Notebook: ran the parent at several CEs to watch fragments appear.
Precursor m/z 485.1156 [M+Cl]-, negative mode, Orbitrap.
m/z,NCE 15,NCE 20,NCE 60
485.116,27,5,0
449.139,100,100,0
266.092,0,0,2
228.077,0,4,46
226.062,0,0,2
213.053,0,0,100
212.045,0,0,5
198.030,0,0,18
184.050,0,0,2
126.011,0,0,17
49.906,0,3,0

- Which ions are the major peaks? 449.139 C24H22ClN4O3-, 228.077 C12H10N3O2-
- Molecular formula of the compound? C24H23ClN4O3
- Annotated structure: COc1cc2ncc(C#N)c(N3CCC(C(=O)Nc4cccc(Cl)c4)CC3)c2cc1OC
- What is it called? N-(3-CHLOROPHENYL)-1-(3-CYANO-6,7-DIMETHOXYQUINOLIN-4-YL)PIPERIDINE-4-CARBOXAMIDE
